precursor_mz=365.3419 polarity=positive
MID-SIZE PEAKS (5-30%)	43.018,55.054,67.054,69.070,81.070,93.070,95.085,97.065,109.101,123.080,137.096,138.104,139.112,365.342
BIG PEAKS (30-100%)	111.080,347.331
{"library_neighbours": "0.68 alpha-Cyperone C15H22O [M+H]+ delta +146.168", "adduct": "[M+H]+", "candidate_formulas": "C24H44O2 (+1.4 ppm)", "formula": "C24H44O2", "fragments": "347.331 C24H43O+; 137.096 C9H13O+; 123.080 C8H11O+; 111.080 C7H11O+; 109.101 C8H13+; 95.085 C7H11+; 69.070 C5H9+; 55.054 C4H7+", "rdbe": "3", "class": "Lipids and lipid-like molecules > Fatty Acyls > Fatty alcohols", "smiles": "CC1=C(CCCCCCCCCCCCCCCO)C(C)(C)CCC1=O", "name": "tCFA15", "instrument": "Orbitrap ID-X", "collision_energy": "stepped or merged NCE 20/30/60"}
